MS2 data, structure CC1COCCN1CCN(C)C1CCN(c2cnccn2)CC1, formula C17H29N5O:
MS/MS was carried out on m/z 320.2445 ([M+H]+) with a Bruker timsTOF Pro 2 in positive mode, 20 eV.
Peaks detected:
108.056 0.04 <C5H6N3+>
128.107 0.93 <C7H14NO+>
162.103 0.24 <C9H12N3+>
219.161 1.00 <C12H19N4+>
320.245 0.55 <C17H30N5O+>
Ion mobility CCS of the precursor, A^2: 181.1
